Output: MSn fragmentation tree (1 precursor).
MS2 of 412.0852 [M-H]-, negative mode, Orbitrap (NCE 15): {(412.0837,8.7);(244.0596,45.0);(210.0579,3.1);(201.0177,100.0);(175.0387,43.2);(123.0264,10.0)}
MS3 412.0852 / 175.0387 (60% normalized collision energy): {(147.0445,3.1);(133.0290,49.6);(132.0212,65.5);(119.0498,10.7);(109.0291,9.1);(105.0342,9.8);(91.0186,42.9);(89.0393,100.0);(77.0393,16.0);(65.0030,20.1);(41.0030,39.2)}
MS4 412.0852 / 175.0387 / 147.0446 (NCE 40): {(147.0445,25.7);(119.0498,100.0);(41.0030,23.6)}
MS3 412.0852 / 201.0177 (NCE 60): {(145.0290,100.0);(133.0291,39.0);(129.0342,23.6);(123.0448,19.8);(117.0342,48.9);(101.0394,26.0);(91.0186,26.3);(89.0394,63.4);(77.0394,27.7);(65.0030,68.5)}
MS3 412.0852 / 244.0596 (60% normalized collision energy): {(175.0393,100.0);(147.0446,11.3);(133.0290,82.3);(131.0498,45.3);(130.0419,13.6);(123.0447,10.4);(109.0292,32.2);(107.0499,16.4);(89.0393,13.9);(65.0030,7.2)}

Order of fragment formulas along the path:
C21H18NO6S-, minus C8H8O2S gives C13H10NO4-
FORMULA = C21H19NO6S
CLASS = Organic acids and derivatives / Carboxylic acids and derivatives
SMILES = O=C(Cc1cc(=O)oc2cc(O)ccc12)NC(CSCc1ccccc1)C(=O)O
NAME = EiM07-29661
